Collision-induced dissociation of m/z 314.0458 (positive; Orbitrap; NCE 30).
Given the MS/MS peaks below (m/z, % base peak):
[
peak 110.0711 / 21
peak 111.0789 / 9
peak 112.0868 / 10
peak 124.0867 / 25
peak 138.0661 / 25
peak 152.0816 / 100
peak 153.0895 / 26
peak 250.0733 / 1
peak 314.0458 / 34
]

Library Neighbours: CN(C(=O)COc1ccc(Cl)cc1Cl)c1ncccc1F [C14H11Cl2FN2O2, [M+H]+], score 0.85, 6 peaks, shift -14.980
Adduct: [M+H]+
Formula: C13H13Cl2N3O2
Precursor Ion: C13H14Cl2N3O2+
Smiles: Cc1cc(NC(=O)COc2ccc(Cl)cc2Cl)n(C)n1
